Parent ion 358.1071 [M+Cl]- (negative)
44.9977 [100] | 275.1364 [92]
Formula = C17H17N5O2
Smiles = COC(C(=O)Nc1cccc(-c2nnnn2C)c1)c1ccccc1
Instrument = Orbitrap ID-X
Collision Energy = 60% (normalized)
